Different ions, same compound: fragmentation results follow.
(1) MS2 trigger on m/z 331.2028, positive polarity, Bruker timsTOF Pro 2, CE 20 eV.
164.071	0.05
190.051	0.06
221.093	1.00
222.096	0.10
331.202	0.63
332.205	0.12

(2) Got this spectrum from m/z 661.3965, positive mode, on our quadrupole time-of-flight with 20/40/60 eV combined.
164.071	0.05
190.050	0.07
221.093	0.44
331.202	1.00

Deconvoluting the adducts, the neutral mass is 330.1955 from 331.2028 as [M+H]+, 330.1946 from 661.3965 as [2M+H]+.
{"formula": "C19H26N2O3", "fragments": "from the [M+H]+ precursor, 221.093 C11H13N2O3+; 190.051 C10H8NO3+; 164.071 C9H10NO2+", "smiles": "CN(C(=O)c1ccc(N2CCOC2=O)cc1)C1CCCCCCC1", "name": "N-cyclooctyl-N-methyl-4-(2-oxo-1,3-oxazolidin-3-yl)benzamide"}
